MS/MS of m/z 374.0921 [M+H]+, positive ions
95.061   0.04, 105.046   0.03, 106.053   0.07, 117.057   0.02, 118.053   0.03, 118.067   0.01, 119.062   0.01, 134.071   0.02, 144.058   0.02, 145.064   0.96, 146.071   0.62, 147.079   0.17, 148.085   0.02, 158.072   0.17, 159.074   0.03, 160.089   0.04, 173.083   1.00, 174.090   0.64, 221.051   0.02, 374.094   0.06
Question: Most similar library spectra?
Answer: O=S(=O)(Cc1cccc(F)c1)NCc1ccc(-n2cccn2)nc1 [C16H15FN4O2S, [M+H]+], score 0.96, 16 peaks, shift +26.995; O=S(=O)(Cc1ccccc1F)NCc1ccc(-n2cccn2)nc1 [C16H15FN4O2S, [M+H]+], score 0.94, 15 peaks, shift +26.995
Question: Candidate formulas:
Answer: C16H15N5O4S (+0.9 ppm), C13H19ClF3N3O2S (+2.6 ppm), C10H17ClF5N3O4 (+5.5 ppm), C22H10F3N3 (+5.7 ppm), C11H19ClF2N5O3P (-9.1 ppm); 132 CHNOPSFCl formulas within 10 ppm
Question: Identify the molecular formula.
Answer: C16H15N5O4S
Question: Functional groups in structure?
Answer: nitro; sulfonamide; benzene ring; pyridine; pyrazole
Question: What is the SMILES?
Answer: O=[N+]([O-])c1ccc(CS(=O)(=O)NCc2ccc(-n3cccn3)nc2)cc1
Question: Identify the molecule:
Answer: 1-(4-nitrophenyl)-N-{[6-(1H-pyrazol-1-yl)pyridin-3-yl]methyl}methanesulfonamide
Question: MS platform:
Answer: Bruker timsTOF Pro 2
Question: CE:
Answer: 40 eV
Question: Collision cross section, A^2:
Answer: 173.2
